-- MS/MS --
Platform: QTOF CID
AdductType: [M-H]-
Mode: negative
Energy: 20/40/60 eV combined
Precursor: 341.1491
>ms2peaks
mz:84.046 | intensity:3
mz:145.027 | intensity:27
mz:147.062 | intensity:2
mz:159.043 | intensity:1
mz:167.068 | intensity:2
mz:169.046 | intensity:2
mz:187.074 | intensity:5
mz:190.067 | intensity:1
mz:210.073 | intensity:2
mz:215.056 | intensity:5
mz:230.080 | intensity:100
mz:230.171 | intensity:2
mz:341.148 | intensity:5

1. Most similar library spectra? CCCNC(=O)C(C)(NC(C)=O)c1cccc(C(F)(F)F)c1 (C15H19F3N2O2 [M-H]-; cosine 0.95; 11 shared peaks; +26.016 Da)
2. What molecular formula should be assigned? C17H21F3N2O2
3. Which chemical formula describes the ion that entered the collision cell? C17H20F3N2O2-
4. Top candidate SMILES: CC(=O)NC(C)(C(=O)NC(C)C1CC1)c1cccc(C(F)(F)F)c1
